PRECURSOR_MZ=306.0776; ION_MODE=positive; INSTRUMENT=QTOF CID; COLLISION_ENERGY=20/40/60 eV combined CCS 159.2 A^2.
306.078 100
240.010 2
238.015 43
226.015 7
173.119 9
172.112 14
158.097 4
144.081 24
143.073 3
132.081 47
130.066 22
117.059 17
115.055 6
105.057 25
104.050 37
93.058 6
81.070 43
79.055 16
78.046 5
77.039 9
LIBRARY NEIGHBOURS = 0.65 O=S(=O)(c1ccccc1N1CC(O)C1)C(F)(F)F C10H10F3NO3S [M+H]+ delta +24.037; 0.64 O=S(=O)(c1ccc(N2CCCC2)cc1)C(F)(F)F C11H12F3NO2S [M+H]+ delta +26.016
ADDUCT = [M+H-H2O]+
CANDIDATE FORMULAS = C15H14FNO6 (+1.2 ppm), C13H16F3NO3S (+1.8 ppm), C10H18ClN5O3S (-3.1 ppm), C9H15FN5O5P (+4.3 ppm), C18H14ClN3O (-5.1 ppm); 67 CHNOPSFCl formulas within 10 ppm
FORMULA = C13H16F3NO3S
DIAGNOSTIC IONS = 77.039 = phenyl
RDBE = 5
GROUPS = sulfone, alcohol, aniline nitrogen, benzene ring, trifluoromethyl
SMILES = O=S(=O)(c1ccccc1NCC1(O)CCCC1)C(F)(F)F
NAME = 1-{[(2-trifluoromethanesulfonylphenyl)amino]methyl}cyclopentan-1-ol
